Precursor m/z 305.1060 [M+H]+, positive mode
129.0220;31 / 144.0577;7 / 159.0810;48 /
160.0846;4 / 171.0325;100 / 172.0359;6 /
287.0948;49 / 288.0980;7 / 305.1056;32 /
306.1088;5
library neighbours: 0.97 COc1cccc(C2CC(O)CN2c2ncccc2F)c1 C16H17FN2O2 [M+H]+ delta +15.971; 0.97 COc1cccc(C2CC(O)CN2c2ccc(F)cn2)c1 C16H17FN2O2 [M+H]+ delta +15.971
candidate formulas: C16H17ClN2O2 (+2.9 ppm), C11H18Cl2N6 (+5.7 ppm), C10H18F2O8 (+5.8 ppm), C8H18F2N4O4S (-9.7 ppm); 52 CHNOPSFCl formulas within 10 ppm
formula: C16H17ClN2O2
fragments: 287.0948 C16H16ClN2O+; 171.0325 C7H8ClN2O+; 159.0810 C11H11O+; 129.0220 C5H6ClN2+
groups: alcohol; methoxy; benzene ring; pyridine; pyrrolidine; aryl chloride
name: 1-(3-chloropyridin-2-yl)-5-(3-methoxyphenyl)pyrrolidin-3-ol
smiles: COc1cccc(C2CC(O)CN2c2ncccc2Cl)c1
instrument: Bruker timsTOF Pro 2
collision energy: 20 eV
